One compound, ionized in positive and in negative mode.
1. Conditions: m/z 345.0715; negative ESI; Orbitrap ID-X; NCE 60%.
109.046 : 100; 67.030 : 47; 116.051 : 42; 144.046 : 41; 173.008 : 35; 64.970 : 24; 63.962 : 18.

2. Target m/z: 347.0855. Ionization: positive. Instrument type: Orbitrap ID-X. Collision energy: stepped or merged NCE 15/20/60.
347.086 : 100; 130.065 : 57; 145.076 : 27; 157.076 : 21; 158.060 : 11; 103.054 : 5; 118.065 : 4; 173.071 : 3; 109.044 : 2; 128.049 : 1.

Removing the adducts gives 346.0788 from 345.0715 as [M-H]-, 346.0782 from 347.0855 as [M+H]+.
Question: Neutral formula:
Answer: C17H15FN2O3S
Question: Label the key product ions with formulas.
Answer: from the [M+H]+ precursor, 158.060 C10H8NO+, 157.076 C10H9N2+, 145.076 C9H9N2+, 130.065 C9H8N+, 118.065 C8H8N+
Question: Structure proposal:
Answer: Cc1cc(F)ccc1S(=O)(=O)NCc1cccnc1-c1ccco1
